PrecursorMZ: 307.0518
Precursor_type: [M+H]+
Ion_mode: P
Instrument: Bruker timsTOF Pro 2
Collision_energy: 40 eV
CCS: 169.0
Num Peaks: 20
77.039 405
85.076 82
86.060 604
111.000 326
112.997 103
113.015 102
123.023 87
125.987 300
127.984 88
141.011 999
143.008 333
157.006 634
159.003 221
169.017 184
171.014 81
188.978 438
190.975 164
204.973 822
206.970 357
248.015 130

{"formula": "C11H15ClN2O4S", "smiles": "COc1ccc(S(=O)(=O)NCCNC(C)=O)cc1Cl"}
